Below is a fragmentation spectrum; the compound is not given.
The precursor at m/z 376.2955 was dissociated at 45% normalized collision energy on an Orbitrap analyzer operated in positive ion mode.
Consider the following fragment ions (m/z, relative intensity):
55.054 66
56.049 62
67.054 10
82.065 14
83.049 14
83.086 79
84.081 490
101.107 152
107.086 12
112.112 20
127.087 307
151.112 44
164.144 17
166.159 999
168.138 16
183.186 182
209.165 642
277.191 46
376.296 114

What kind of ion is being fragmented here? [M+H]+. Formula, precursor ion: C22H38N3O2+. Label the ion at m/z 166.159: C11H20N+. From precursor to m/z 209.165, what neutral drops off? C10H17NO. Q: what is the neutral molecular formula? C22H37N3O2. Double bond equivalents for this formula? 6. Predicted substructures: tertiary amine; urea; piperidine. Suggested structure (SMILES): O=C(NC1CCN(C2CCCCC2)CC1)NC1C2CCOC2C12CCCC2.
